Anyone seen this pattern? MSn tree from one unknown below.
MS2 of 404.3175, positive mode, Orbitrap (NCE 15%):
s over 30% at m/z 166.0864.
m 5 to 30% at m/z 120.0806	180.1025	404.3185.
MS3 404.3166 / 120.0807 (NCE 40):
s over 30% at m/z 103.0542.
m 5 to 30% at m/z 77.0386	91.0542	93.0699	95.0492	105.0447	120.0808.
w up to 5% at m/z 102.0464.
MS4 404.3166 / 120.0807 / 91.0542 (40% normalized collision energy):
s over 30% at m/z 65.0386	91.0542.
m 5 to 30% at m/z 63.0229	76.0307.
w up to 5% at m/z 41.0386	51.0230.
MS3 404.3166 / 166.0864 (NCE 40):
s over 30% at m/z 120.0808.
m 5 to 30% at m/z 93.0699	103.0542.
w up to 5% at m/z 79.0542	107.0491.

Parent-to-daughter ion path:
C25H42NO3+, minus C17H32O3 gives C8H10N+, minus CH3N gives C7H7+
C25H42NO3+, minus C16H30O gives C9H12NO2+
Adduct	[M+H]+
Formula	C25H41NO3
Smiles	CC(C)CCCCCCCCCCCCC(=O)NC(Cc1ccccc1)C(=O)O
